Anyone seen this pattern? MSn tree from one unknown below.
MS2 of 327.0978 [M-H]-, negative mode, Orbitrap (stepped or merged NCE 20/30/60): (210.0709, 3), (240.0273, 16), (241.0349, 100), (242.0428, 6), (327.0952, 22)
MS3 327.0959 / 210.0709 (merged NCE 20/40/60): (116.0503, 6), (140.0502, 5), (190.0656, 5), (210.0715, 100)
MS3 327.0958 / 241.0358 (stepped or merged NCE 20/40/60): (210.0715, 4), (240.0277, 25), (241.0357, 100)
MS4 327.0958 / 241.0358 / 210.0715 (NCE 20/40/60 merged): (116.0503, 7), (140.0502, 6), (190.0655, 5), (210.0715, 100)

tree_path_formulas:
C18H16FN2OS-, minus C4H7NOS gives C14H9FN-
C18H16FN2OS-, minus C4H8NO gives C14H8FNS-
Anyone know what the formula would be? C18H17FN2OS
Can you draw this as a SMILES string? CC(=O)NCCSc1c(-c2ccc(F)cc2)[nH]c2ccccc12
